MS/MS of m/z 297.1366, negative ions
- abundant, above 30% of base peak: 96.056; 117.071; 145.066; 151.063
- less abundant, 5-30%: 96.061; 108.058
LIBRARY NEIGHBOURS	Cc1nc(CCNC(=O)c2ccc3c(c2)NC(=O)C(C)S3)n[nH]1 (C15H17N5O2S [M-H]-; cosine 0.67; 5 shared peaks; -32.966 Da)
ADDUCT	[M-H]-
FORMULA	C16H18N4O2
GROUPS	amide; benzene ring; furan
SMILES	Cc1nc(CCNC(=O)c2oc3c(C)cccc3c2C)n[nH]1
NAME	3,7-dimethyl-N-[2-(5-methyl-1H-1,2,4-triazol-3-yl)ethyl]-1-benzofuran-2-carboxamide
INSTRUMENT	Bruker timsTOF Pro 2
COLLISION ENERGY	40 eV
CCS	176.4
